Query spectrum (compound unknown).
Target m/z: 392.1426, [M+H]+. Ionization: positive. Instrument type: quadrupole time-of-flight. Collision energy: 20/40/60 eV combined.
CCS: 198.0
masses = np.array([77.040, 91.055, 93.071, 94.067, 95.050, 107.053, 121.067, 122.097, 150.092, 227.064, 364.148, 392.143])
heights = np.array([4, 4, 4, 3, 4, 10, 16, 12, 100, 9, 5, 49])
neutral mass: 391.1344
precursor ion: C19H20F2N3O4+
fragments: 364.148 C18H20F2N3O3+; 227.064 C10H9F2N2O2+
neutral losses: CO (carbon monoxide) to 364.148
formula: C19H19F2N3O4
rdbe: 11
groups: methoxy; tertiary amine; benzene ring; furan
smiles: COc1cc(-c2noc(CN3CCCc4occc4C3)n2)ccc1OC(F)F
